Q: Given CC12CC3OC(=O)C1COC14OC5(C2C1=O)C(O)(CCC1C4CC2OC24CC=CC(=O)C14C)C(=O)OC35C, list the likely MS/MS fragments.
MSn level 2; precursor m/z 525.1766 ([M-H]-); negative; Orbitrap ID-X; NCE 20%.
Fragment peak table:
major (>30%):
135.0442,193.0858,246.0587,497.1813
moderate (5-30%):
181.0495,481.1857,525.1758
